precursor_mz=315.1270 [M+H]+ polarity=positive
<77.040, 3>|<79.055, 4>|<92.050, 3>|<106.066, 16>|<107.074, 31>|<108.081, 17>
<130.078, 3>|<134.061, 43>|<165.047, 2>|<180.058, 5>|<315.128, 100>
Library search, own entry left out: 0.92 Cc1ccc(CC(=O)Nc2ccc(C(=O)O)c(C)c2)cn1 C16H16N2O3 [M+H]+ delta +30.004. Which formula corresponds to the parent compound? C18H19ClN2O. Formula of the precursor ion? C18H20ClN2O+. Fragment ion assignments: 180.058 C10H11ClN+, 134.061 C8H8NO+, 108.081 C7H10N+, 107.074 C7H9N+, 106.066 C7H8N+. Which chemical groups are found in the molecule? amide; benzene ring; pyridine; pyrrolidine; aryl chloride. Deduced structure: Cc1ccc(CC(=O)N2CCCC2c2ccc(Cl)cc2)cn1. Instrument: Bruker timsTOF Pro 2. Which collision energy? stepped 20/40/60 eV. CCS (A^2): 174.0.
